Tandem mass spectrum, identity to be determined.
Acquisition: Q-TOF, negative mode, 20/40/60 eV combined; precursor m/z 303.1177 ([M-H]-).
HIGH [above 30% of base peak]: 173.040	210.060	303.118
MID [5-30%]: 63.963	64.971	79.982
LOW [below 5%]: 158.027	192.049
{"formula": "C16H20N2O2S", "groups": "nitrile; sulfonamide; benzene ring", "smiles": "N#CC1CCC(S(=O)(=O)NC2CCCc3ccccc32)C1"}
